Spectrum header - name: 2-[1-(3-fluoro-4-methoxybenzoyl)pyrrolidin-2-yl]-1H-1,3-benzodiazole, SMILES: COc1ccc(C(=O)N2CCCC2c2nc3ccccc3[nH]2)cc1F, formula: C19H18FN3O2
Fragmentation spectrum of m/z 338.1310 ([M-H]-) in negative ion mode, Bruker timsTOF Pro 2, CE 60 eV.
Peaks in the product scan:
idx	mass	Relative	ion
1	110.018	8
2	117.046	6	C7H5N2-
3	130.055	25
4	131.062	22	C8H7N2-
5	141.046	3	C9H5N2-
6	143.064	2
7	156.070	17	C10H8N2-
8	157.078	100
9	167.062	16	C11H7N2-
10	169.076	4	C11H9N2-
CCS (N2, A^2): 181.3
